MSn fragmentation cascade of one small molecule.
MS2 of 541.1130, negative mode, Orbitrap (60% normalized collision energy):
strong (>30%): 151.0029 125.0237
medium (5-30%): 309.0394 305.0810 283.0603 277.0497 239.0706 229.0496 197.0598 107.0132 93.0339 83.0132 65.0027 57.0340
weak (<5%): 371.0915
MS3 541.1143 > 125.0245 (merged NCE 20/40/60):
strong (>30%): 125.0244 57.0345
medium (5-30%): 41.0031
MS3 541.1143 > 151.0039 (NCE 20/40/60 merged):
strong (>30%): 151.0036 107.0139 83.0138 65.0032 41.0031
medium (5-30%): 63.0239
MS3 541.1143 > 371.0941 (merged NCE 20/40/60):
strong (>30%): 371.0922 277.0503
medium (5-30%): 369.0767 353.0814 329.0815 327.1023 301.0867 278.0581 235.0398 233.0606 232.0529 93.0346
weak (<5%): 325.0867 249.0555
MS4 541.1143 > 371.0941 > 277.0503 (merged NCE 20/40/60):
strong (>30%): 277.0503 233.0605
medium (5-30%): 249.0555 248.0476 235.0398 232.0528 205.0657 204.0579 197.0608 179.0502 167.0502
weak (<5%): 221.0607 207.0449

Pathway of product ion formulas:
C30H21O10- -(C24H16O7)-> C6H5O3-
C30H21O10- -(C23H18O6)-> C7H3O4-
C30H21O10- -(C7H6O5)-> C23H15O5- -(C6H6O)-> C17H9O4-
1. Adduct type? [M-H]-
2. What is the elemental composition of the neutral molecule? C30H22O10
3. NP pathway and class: Shikimates and Phenylpropanoids > Flavonoids > Flavanones
4. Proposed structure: O=C1c2c(O)cc(O)cc2OC(c2ccc(O)cc2)C1C1C(=O)c2c(O)cc(O)cc2OC1c1ccc(O)cc1
